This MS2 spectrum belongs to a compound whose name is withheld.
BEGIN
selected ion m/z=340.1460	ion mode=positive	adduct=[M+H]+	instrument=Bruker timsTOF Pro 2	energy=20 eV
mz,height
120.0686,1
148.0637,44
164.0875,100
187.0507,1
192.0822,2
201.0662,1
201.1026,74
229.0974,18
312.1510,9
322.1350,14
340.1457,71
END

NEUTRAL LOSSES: H2O (water) to 322.1350, CO (carbon monoxide) to 312.1510
FORMULA: C19H18FN3O2
SMILES: O=C1Cc2cc(NC3CCCN(c4cccc(F)c4)C3=O)ccc2N1
NAME: 5-{[1-(3-fluorophenyl)-2-oxopiperidin-3-yl]amino}-2,3-dihydro-1H-indol-2-one
